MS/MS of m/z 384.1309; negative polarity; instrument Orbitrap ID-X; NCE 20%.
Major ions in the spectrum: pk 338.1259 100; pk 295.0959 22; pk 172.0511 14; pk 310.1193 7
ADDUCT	[M+HCOO]-
NEUTRAL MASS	339.1331
FORMULA	C17H17N5O3
GROUPS	amide, methoxy, benzene ring
SMILES	COc1cccc(C(=O)Nc2ccc(C)c(-n3cnnn3)c2)c1OC
